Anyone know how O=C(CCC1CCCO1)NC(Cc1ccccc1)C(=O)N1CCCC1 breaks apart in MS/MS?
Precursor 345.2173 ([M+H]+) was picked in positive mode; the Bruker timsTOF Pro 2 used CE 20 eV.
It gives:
over 30%: 72.0816 127.0758 246.1494 274.1443
5 to 30%: 120.0813 219.1493
up to 5%: 85.0289 345.2178
